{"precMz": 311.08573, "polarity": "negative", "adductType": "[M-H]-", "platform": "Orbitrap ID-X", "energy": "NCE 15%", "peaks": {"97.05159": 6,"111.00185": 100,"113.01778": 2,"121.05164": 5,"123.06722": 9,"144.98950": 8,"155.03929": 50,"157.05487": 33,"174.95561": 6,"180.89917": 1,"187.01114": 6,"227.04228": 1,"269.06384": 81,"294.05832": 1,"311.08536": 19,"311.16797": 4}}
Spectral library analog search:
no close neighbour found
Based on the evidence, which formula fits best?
C10H16N8S2
Annotated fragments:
269.06384 C9H13N6S2-, 157.05487 C5H9N4S-, 155.03929 C5H7N4S-, 123.06722 C5H7N4-, 111.00185 C4H3N2S-
Chemical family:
Azoles / Thiazoles
Q: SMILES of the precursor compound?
CN=C(NC#N)NCCSCc1csc(N=C(N)N)n1
Name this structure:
Tiotidine
